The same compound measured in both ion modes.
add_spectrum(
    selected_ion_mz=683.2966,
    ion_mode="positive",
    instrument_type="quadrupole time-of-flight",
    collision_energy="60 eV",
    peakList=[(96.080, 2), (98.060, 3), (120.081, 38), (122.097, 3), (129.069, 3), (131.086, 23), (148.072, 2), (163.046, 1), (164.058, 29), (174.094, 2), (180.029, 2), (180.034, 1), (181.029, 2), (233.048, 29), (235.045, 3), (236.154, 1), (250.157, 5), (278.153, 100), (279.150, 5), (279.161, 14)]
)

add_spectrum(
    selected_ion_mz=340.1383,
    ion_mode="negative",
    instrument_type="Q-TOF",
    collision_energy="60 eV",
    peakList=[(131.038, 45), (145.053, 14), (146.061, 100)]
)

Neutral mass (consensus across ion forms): 341.1447 from 683.2966 as [2M+H]+; 341.1456 from 340.1383 as [M-H]-
Question: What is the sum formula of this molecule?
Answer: C20H23NO2S
Question: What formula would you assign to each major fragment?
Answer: from the [M-H]- precursor, 146.061 C9H8NO-; 145.053 C9H7NO-; 131.038 C8H5NO-
Question: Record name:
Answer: N-[3-(methanesulfinylmethyl)-2-methylphenyl]-1,2,3,4-tetrahydronaphthalene-1-carboxamide
Question: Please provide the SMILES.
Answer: c1cccc2c1C(C(=O)Nc1cccc(CS(C)=O)c1C)CCC2
